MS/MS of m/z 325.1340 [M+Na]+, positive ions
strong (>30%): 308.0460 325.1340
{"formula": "C17H22N2OS", "instrument": "Orbitrap ID-X", "collision_energy": "NCE 20%"}
